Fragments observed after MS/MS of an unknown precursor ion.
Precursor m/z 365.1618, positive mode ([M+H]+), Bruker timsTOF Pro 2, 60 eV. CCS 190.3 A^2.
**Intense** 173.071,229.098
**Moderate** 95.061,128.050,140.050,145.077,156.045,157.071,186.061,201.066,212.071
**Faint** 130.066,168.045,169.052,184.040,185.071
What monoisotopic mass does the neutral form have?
364.1535
Can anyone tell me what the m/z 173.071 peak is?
C10H9N2O+
Give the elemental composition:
C20H20N4O3
Calc. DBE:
13
Can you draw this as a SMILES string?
Cn1cc(CCC(=O)Nc2cccc(-c3ccc4c(c3)OCCO4)n2)cn1
